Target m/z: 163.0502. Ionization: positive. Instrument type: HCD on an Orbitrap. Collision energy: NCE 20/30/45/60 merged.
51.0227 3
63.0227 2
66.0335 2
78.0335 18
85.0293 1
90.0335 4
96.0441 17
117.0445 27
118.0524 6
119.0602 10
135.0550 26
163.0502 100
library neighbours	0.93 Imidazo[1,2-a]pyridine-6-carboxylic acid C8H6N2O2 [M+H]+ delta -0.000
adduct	[M+H]+
formula	C8H6N2O2
fragments	135.0550 C7H7N2O+; 119.0602 C7H7N2+; 117.0445 C7H5N2+
neutral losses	CO (carbon monoxide) to 135.0550; CO2 (carbon dioxide) to 119.0602; CH2O2 (formic acid (or H2O + CO)) to 117.0445
smiles	O=C(O)c1ccn2ccnc2c1
